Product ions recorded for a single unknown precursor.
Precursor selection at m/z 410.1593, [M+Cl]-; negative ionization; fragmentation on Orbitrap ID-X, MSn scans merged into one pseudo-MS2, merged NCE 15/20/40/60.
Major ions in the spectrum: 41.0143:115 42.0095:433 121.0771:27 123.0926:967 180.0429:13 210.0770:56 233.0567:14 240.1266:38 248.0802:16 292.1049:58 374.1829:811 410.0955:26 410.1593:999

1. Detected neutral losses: ClH (hydrogen chloride) to 374.1829
2. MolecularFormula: C18H25N5O4
3. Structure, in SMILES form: COc1cc(C(=O)NCc2nnnn2C2CCCCC2)cc(OC)c1OC
